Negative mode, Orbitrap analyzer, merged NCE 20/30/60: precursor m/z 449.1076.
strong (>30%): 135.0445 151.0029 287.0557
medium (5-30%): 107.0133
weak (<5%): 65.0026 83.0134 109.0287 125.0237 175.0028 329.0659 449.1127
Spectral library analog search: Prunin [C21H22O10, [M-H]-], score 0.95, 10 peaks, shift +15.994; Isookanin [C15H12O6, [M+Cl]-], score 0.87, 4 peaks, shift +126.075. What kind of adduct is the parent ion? [M-H]-. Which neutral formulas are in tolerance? C24H12F2N8 (-0.9 ppm), C13H29Cl2N6O3PS (+2.7 ppm), C15H26ClF6O4P (-2.8 ppm), C21H22O11 (-3.0 ppm), C14H22N6O9S (-4.5 ppm); 164 CHNOPSFCl formulas within 5 ppm. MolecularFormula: C21H22O11. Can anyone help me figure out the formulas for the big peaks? 287.0557 C15H11O6-, 151.0029 C7H3O4-, 135.0445 C8H7O2-. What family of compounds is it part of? Phenylpropanoids and polyketides > Flavonoids > Flavonoid glycosides. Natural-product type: Shikimates and Phenylpropanoids; Flavonoids. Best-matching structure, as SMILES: O1c2cc(OC3OC(CO)C(O)C(O)C3O)cc(O)c2C(=O)CC1c1ccc(O)c(O)c1. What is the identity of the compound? Eriodictyol-7-O-glucoside.
